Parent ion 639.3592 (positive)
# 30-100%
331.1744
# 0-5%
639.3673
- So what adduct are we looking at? [2M+Na]+
- Formula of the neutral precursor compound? C15H24N4O3
- The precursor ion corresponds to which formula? C30H48N8NaO6+
- Annotated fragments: 331.1744 C15H24N4NaO3+
- Instrument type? Bruker timsTOF Pro 2
- CE: stepped 20/40/60 eV
- Collision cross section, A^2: 245.0
